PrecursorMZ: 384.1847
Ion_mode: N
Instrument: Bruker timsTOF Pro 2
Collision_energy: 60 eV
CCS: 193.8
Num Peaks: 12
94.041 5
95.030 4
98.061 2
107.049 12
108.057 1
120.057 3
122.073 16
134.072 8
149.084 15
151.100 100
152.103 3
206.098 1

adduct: [M-H]-
formula: C20H24FN5O2
smiles: O=C(c1ccc(F)cc1)N1CCCC(C(=O)N2CCC(c3nnc[nH]3)CC2)C1
